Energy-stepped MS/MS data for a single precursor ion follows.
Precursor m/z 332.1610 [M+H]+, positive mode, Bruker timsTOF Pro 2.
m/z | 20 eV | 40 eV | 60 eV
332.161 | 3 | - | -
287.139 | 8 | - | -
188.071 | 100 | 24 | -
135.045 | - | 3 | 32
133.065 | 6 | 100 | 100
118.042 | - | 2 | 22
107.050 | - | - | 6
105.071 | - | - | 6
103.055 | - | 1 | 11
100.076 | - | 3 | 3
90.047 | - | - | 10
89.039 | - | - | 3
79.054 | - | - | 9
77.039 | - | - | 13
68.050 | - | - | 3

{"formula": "C17H21N3O4", "smiles": "COc1ccc(-c2cnc(CN3CC(OC)CC3C(N)=O)o2)cc1", "name": "(2S,4S)-4-methoxy-1-{[5-(4-methoxyphenyl)-1,3-oxazol-2-yl]methyl}pyrrolidine-2-carboxamide"}
